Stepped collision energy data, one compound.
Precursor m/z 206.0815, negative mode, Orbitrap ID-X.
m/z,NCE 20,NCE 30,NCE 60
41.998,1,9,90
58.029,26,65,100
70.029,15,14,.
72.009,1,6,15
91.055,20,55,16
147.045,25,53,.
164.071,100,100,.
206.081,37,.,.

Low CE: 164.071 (C9H10NO2-) most intense. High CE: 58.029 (C2H4NO-) most intense.
1. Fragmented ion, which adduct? [M-H]-
2. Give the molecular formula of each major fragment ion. 164.071 C9H10NO2-; 147.045 C9H7O2-; 91.055 C7H7-; 72.009 C2H2NO2-; 70.029 C3H4NO-; 58.029 C2H4NO-; 41.998 CNO-
3. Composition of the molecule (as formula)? C11H13NO3
4. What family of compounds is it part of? Organic acids and derivatives > Carboxylic acids and derivatives > Amino acids, peptides, and analogues
5. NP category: Amino acids and Peptides / Small peptides / Dipeptides
6. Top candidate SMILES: CC(=O)NC(Cc1ccccc1)C(=O)O
7. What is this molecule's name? N-Acetyl-L-phenylalanine
